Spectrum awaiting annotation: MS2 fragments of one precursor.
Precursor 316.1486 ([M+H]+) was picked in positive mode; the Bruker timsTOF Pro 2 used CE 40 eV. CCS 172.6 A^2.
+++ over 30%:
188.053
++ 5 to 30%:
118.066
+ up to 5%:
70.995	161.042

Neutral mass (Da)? 315.1405
Annotated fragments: 188.053 C11H10NS+
Neutral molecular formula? C17H21N3OS
Does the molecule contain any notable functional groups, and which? lactam; tertiary amine; benzene ring; thiazole
Give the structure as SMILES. Cc1ccc(-c2nc(CN3CCCNC(=O)C3C)cs2)cc1
